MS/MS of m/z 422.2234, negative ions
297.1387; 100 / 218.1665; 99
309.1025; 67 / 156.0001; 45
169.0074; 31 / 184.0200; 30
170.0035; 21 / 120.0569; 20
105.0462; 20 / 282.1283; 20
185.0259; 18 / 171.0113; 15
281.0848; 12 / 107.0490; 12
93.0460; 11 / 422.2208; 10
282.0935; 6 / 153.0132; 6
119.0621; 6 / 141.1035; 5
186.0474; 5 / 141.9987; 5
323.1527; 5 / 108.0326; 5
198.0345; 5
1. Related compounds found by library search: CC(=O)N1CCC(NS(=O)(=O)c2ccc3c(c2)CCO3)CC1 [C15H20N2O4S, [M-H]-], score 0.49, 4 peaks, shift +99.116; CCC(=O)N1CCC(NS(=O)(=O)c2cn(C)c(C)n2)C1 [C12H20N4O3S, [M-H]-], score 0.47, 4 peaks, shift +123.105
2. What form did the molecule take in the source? [M-H]-
3. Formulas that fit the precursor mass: C20H33N5O3S (+0.6 ppm), C23H29F4N3 (+2.2 ppm), C14H33ClF3N7O2 (-7.0 ppm), C24H35ClFNO2 (-7.9 ppm), C17H29N9O4 (-8.4 ppm); 69 CHNOPSFCl formulas within 10 ppm
4. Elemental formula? C20H33N5O3S
5. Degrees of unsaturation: 7
6. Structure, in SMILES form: CC1CCN(CCNc2ccc(S(=O)(=O)NCCC3CC(=O)N(C)C3)cn2)CC1
7. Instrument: Bruker timsTOF Pro 2
8. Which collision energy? 60 eV
9. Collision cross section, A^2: 215.4
